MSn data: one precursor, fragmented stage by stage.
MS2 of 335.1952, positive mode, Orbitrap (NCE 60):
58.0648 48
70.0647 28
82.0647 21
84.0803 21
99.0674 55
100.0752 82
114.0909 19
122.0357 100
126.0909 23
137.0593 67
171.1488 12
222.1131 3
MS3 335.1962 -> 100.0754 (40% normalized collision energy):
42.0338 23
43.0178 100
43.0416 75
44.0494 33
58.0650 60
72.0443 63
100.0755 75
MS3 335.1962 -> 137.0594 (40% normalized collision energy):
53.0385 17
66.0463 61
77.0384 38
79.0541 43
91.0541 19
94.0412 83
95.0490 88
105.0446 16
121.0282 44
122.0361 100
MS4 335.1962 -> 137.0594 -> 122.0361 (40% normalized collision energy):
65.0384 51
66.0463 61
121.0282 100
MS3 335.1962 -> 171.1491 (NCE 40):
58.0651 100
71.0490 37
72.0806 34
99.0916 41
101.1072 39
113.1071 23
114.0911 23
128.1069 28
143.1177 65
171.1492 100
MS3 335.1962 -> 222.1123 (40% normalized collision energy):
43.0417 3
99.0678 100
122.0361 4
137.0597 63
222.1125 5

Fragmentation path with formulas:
C18H27N2O4+ -(C13H17NO3)-> C5H10NO+
C18H27N2O4+ -(C10H18N2O2)-> C8H9O2+ -(CH3)-> C7H6O2+
C18H27N2O4+ -(C9H8O3)-> C9H19N2O+
C18H27N2O4+ -(C6H11NO)-> C12H16NO3+
1. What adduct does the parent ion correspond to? [M+H]+
2. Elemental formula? C18H26N2O4
3. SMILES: COc1ccccc1OCC(=O)N1CCCN(C2CCOC2)CC1
